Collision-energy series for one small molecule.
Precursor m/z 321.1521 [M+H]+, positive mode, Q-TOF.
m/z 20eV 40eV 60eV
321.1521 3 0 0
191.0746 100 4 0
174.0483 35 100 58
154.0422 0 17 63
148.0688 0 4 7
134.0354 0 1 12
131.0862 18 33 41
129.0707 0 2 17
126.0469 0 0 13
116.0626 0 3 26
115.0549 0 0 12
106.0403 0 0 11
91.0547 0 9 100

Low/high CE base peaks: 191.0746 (C6H9F2N4O+) / 91.0547 (C7H7+).
FRAGMENTS: 191.0746 C6H9F2N4O+, 174.0483 C6H6F2N3O+, 154.0422 C6H5FN3O+, 134.0354 C6H4N3O+, 106.0403 C5H4N3+, 91.0547 C7H7+
FORMULA: C16H18F2N4O
SMILES: CC1(NC(=O)Nc2ccn(CC(F)F)n2)Cc2ccccc2C1
